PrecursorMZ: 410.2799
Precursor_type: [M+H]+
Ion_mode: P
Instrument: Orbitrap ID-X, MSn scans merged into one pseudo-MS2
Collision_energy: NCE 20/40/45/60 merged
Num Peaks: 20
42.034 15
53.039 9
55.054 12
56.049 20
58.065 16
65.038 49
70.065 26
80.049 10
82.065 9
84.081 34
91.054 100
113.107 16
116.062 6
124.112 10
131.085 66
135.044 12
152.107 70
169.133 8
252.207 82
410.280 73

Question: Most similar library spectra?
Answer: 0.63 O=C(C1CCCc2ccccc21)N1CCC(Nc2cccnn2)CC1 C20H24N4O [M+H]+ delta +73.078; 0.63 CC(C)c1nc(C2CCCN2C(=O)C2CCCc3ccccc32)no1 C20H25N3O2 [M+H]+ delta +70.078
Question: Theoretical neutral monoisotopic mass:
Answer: 409.2729
Question: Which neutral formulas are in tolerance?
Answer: C25H35N3O2 (-0.7 ppm), C18H35N9S (-2.4 ppm), C20H35F4N3O (+2.4 ppm), C18H32FN9O (+3.0 ppm); 16 CHNOPSFCl formulas within 5 ppm
Question: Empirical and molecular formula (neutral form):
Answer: C25H35N3O2
Question: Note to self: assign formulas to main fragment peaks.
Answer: 252.207 C14H26N3O+, 152.107 C9H14NO+, 91.054 C7H7+
Question: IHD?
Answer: 10
Question: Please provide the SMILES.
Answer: CN1CCN(CC#CCOC2CCN(C(=O)C3CCCc4ccccc43)CC2)CC1
